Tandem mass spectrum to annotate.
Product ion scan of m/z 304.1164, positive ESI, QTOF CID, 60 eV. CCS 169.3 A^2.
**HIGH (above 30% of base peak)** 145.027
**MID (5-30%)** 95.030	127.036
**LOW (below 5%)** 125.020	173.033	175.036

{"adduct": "[M+H]+", "formula": "C14H16F3NO3", "smiles": "C1CCOC1CNC(=O)COc1cccc(C(F)(F)F)c1"}
